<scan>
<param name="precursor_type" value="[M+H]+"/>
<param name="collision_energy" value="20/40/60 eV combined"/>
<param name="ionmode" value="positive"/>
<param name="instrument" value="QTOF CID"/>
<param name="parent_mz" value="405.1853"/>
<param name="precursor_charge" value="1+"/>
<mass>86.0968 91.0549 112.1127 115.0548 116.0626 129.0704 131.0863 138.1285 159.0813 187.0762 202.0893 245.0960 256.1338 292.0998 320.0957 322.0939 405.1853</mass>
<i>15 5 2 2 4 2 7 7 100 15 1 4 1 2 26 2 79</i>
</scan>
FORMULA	C21H28N2O4S
SMILES	Cc1ccc2c(CC(=O)NC3CS(=O)(=O)CC3N3CCCCC3)coc2c1C
NAME	2-(6,7-dimethyl-1-benzofuran-3-yl)-N-[1,1-dioxo-4-(piperidin-1-yl)-1lambda6-thiolan-3-yl]acetamide
